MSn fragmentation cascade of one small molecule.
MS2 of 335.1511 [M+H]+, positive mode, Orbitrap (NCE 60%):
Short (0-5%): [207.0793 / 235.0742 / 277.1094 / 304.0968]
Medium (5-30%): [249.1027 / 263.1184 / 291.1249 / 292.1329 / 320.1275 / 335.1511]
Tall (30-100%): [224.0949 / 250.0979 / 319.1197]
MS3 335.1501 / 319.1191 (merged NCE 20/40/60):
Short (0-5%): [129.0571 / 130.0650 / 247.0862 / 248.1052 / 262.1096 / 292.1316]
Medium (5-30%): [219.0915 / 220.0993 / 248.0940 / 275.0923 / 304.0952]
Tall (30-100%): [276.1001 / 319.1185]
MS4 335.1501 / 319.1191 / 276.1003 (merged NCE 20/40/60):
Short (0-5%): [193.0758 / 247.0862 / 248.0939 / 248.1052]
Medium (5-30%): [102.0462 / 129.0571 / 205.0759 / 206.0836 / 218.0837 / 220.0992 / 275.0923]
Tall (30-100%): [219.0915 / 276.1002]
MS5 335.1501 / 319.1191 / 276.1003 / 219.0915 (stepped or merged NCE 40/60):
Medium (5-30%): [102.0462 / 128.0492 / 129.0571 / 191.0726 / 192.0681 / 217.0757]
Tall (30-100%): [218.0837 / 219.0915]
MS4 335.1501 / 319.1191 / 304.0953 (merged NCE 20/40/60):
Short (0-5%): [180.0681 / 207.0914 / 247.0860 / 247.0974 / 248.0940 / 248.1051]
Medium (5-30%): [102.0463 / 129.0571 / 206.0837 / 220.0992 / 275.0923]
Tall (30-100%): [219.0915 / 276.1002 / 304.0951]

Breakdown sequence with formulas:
C19H19N4O2+, minus CH4 gives C18H15N4O2+, minus C2H3O gives C16H12N4O+
C19H19N4O2+, minus CH4 gives C18H15N4O2+, minus CH3 gives C17H12N4O2+
Based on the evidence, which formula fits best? C19H18N4O2
Translate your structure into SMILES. COc1ccc(-c2nc3ccc(C4=NNC(=O)CC4C)cc3[nH]2)cc1
Give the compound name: pimobendan
